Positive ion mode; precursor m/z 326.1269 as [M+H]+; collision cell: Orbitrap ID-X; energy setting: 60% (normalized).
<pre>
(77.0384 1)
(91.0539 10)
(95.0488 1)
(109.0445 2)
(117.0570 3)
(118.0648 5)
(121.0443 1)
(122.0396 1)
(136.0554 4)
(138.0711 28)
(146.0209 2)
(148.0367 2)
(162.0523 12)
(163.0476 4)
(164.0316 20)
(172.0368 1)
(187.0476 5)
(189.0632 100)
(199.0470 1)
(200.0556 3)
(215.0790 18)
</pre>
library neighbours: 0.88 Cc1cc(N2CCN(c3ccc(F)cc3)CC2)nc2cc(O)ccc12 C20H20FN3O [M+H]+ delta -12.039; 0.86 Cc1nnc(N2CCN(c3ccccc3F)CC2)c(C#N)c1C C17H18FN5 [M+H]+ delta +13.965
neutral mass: 325.1202
candidate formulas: C16H15F4N3 (-1.8 ppm), C11H21FN3O5P (-2.0 ppm), C13H16FN5O4 (+3.0 ppm), C11H18F3N5OS (+3.7 ppm), C10H20ClF4N3O2 (+4.9 ppm); 22 CHNOPSFCl formulas within 5 ppm
formula: C16H15F4N3
fragments: 215.0790 C10H10F3N2+; 189.0632 C8H8F3N2+; 187.0476 C8H6F3N2+; 163.0476 C6H6F3N2+; 138.0711 C8H9FN+; 136.0554 C8H7FN+; 118.0648 C8H8N+; 117.0570 C8H7N+
smiles: Fc1ccccc1N1CCN(c2cc(C(F)(F)F)ccn2)CC1
